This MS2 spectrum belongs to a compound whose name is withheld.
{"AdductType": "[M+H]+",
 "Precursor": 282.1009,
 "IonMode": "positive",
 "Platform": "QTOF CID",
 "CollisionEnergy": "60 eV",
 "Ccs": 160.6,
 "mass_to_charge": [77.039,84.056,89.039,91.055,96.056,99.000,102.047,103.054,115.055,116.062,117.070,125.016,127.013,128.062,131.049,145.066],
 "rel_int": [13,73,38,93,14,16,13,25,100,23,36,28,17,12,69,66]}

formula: C13H16ClN3O2
smiles: Cc1ccc(Cl)c(OCC(O)Cn2cc(C)nn2)c1
name: 1-(2-chloro-5-methylphenoxy)-3-(4-methyl-1H-1,2,3-triazol-1-yl)propan-2-ol
